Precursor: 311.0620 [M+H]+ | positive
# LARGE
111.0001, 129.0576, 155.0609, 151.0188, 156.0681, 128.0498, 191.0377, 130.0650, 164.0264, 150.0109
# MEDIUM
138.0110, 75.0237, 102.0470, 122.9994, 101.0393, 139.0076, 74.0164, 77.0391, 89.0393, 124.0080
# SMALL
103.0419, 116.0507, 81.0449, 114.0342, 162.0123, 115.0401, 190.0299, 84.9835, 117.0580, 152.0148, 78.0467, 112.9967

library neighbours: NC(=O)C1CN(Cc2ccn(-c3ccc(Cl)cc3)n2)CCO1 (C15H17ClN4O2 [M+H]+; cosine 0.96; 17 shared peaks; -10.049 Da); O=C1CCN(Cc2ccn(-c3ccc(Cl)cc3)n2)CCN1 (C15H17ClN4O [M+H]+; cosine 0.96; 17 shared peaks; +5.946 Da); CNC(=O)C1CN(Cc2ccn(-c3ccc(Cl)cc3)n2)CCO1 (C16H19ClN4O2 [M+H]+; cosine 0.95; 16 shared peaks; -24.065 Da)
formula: C14H15ClN2O2S
diagnostic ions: 77.0391 = phenyl
name: 1-(4-chlorophenyl)-3-(cyclopropylmethanesulfonylmethyl)-1H-pyrazole
smiles: O=S(=O)(Cc1ccn(-c2ccc(Cl)cc2)n1)CC1CC1
instrument: Bruker timsTOF Pro 2
collision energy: 60 eV
ccs: 171.6
